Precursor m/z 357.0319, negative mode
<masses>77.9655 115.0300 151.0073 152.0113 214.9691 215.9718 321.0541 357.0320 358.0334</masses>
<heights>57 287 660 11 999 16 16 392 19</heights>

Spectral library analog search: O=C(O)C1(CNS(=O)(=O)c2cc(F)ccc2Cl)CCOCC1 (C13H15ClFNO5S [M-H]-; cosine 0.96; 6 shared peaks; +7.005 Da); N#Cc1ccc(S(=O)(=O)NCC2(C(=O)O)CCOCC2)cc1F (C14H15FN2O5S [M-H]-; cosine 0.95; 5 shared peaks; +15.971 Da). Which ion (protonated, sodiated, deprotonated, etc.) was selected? [M-H]-. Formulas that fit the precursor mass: C14H15ClN2O5S (+0.4 ppm), C20H7FN2O4 (+0.5 ppm), C13H4F6N6 (-2.8 ppm), C12H8F2N4O7 (+8.6 ppm); 162 CHNOPSFCl formulas within 10 ppm. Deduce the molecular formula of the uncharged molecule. C14H15ClN2O5S. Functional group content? carboxylic acid; nitrile; sulfonamide; benzene ring; aryl chloride. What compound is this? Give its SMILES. N#Cc1ccc(S(=O)(=O)NCC2(C(=O)O)CCOCC2)c(Cl)c1. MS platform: Bruker timsTOF Pro 2. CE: stepped 20/40/60 eV. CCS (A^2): 174.9.
